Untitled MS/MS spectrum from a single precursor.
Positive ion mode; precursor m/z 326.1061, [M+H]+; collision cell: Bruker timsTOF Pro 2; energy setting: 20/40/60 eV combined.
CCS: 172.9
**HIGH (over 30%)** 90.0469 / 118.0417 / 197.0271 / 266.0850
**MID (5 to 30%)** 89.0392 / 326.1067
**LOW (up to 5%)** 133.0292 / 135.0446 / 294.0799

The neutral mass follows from [M+H]+ as 326.1061 - 1.0073 = 325.0988 Da.
formula_candidates=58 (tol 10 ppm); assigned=C15H19NO5S; error=+1.3 ppm; rdbe=7
Fragment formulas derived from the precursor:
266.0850 C13H16NO3S+, loss of C2H4O2
197.0271 C9H9O3S+, loss of C6H11NO2
118.0417 C8H6O+, loss of C7H14NO4S
90.0469 C7H6+, loss of C8H14NO5S
89.0392 C7H5+, loss of C8H15NO5S
Putative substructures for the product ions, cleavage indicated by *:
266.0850 *C1CCCN1C(=O)c1cccc(CS(C)(=O)=O)c1
197.0271 *C(=O)c1cccc(CS(C)(=O)=O)c1
118.0417 *Cc1cccc(C(*)=O)c1
90.0469 *Cc1cccc(*)c1
The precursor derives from methyl 1-[3-(methanesulfonylmethyl)benzoyl]pyrrolidine-2-carboxylate (C15H19NO5S), SMILES COC(=O)C1CCCN1C(=O)c1cccc(CS(C)(=O)=O)c1.
